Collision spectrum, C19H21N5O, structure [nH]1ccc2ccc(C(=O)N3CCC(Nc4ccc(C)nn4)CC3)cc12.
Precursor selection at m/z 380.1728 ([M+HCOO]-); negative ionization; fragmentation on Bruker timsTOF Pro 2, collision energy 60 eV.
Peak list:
- S > 30 %: 116.051 [C8H6N-],134.072 [C7H8N3-],171.056,225.104 [C14H13N2O-]
- M 5–30 %: 108.056,108.060,115.044 [C8H5N-],116.056,132.055,142.065,159.057 [C9H7N2O-],160.083,163.111,184.063,191.128,193.078 [C13H9N2-],225.099,240.116 [C14H14N3O-],335.170
- W ≤ 5 %: 334.161
CCS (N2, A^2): 195.2
